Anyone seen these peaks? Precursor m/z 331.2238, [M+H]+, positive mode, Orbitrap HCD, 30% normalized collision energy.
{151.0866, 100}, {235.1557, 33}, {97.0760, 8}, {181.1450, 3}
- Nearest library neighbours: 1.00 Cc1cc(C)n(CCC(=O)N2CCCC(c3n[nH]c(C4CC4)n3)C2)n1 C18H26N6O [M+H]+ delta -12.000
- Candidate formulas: C17H34N2S2 (+0.6 ppm), C17H26N6O (-0.9 ppm), C19H29F3O (-1.6 ppm), C22H28F2 (+1.9 ppm), C14H27FN6O2 (-4.3 ppm); 8 CHNOPSFCl formulas within 5 ppm
- Formula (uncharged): C17H26N6O
- Give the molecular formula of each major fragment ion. 235.1557 C12H19N4O+; 151.0866 C8H11N2O+; 97.0760 C5H9N2+
- Give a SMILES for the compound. CCn1cnnc1C1CCN(C(=O)CCn2nc(C)cc2C)CC1
- Substance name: 3-(3,5-DIMETHYL-1H-PYRAZOL-1-YL)-1-[4-(4-ETHYL-4H-1,2,4-TRIAZOL-3-YL)PIPERIDIN-1-YL]PROPAN-1-ONE
